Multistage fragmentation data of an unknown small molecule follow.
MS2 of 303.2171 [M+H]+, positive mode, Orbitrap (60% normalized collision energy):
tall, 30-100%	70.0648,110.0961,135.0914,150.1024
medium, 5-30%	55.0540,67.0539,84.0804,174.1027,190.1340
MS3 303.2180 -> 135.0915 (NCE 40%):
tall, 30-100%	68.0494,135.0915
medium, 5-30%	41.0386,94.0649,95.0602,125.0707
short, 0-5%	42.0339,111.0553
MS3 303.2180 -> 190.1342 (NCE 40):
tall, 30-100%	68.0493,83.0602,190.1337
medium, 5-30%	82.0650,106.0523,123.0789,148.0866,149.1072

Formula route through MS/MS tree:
C17H27N4O+ -(C9H16N2O)-> C8H11N2+
C17H27N4O+ -(C6H11NO)-> C11H16N3+
{"formula": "C17H26N4O", "smiles": "C1CC1c1nc(C)cc(NC2CCN(C3CCOCC3)C2)n1"}
